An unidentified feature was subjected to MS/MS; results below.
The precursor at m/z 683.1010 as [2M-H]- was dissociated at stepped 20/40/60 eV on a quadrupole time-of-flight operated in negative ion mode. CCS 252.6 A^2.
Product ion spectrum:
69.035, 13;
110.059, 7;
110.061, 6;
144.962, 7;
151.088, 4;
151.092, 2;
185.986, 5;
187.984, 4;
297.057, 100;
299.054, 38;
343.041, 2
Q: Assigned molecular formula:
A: C15H16Cl2N2O3
Q: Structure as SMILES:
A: n1oc(C)c(CN(C)C(C(=O)O)c2ccc(Cl)cc2Cl)c1C
Q: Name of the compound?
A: 2-(2,4-dichlorophenyl)-2-{[(3,5-dimethyl-1,2-oxazol-4-yl)methyl](methyl)amino}acetic acid
